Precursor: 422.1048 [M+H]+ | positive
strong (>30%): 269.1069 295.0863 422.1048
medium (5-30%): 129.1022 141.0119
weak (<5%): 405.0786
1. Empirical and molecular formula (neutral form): C18H20ClN5O3S
2. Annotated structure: NC(=O)C1CCN(C(=O)Cc2csc(NC(=O)Nc3ccc(Cl)cc3)n2)CC1
3. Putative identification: 1-[2-(2-{[(4-CHLOROPHENYL)CARBAMOYL]AMINO}-1,3-THIAZOL-4-YL)ACETYL]PIPERIDINE-4-CARBOXAMIDE
4. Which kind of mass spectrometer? Orbitrap ID-X
5. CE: NCE 20%
